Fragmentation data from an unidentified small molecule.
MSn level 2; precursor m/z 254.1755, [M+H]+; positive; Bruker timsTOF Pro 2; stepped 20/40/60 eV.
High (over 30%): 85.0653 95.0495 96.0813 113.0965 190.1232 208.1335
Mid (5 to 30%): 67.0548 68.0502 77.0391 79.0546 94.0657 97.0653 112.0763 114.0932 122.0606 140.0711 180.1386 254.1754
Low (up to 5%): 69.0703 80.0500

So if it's [M+H]+, the molecule itself is 254.1755 - 1.0073 = 253.1682 Da.
For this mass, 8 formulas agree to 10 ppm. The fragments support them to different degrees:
C14H23NO3 +1.7 ppm, 88%
C8H24N5O2P +5.8 ppm, 45%
C7H20FN7O2 +7.8 ppm, 45%
C12H20FN5 -8.1 ppm, 36%
Fragment-based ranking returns C14H23NO3; error = +1.7 ppm, RDBE = 4.
Key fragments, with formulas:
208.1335 C12H18NO2+, loss of ethanol (C2H6O)
190.1232 C12H16NO+, loss of C2H8O2
113.0965 C7H13O+, loss of C7H11NO2
96.0813 C6H10N+, loss of C8H14O3
95.0495 C6H7O+, loss of C8H17NO2
Suggested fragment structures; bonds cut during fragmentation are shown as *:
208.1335 *C1(C(=O)N2CC(O)C3(CC3)C2)CCCC1
190.1232 *C1CN(C(=O)C2(*)CCCC2)CC12CC2
113.0965 *C1(OCC)CCCC1
96.0813 *C1CN(*)CC12CC2
Confirmed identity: 5-(1-ethoxycyclopentanecarbonyl)-5-azaspiro[2.4]heptan-7-ol, C14H23NO3, CCOC1(C(=O)N2CC(O)C3(CC3)C2)CCCC1
